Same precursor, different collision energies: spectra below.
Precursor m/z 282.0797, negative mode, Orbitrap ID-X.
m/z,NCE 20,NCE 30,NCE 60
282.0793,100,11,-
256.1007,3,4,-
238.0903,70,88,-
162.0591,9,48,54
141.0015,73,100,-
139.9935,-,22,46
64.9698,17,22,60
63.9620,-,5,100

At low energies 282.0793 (C13H16NO4S-) dominates the spectrum; 63.9620 (O2S-) does so at high energies.
1. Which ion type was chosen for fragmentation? [M-H]-
2. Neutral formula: C13H17NO4S
3. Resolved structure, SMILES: c1(S(=O)(=O)N2CCCC(C)C2)ccc(C(=O)O)cc1
